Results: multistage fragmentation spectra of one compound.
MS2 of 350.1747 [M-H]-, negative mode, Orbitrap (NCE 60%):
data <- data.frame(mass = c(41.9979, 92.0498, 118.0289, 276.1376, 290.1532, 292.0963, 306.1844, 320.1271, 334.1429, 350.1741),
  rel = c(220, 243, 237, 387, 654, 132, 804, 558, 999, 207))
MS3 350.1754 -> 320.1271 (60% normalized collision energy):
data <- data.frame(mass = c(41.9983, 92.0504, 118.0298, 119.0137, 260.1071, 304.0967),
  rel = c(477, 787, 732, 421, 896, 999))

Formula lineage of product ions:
C22H24NO3- -(C2H6)-> C20H18NO3-
Formula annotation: C22H25NO3. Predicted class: Benzenoids > Benzene and substituted derivatives > Anilides. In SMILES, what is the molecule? CC1(C)CCC(C)(C)c2cc(C(=O)Nc3ccc(C(=O)O)cc3)ccc21.
